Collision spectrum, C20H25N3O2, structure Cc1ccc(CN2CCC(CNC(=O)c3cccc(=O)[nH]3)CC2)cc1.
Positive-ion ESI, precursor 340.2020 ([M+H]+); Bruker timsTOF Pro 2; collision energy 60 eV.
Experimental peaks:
**over 30%** 105.0705
**5 to 30%** 77.0395, 79.0551, 103.0549
Ion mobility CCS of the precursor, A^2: 185.9
